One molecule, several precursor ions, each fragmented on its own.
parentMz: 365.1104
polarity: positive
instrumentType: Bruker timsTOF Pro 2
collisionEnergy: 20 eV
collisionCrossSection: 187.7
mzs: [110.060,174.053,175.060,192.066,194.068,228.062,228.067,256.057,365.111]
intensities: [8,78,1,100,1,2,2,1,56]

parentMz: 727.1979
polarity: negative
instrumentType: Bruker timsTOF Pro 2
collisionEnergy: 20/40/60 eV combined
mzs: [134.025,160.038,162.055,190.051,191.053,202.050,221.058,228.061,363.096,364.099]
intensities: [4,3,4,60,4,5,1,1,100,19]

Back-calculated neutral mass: 364.1031 from 365.1104 as [M+H]+, 364.1026 from 727.1979 as [2M-H]-.
Top-ranked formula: C18H15F3N2O3. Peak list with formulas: from the [2M-H]- precursor, 363.096 C18H14F3N2O3-, 190.051 C10H8NO3-, 160.038 C7H5F3N-, 134.025 C7H4NO2-. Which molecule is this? N-(4-hydroxyphenyl)-5-oxo-1-[3-(trifluoromethyl)phenyl]pyrrolidine-3-carboxamide. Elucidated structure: O=C(Nc1ccc(O)cc1)C1CC(=O)N(c2cccc(C(F)(F)F)c2)C1.
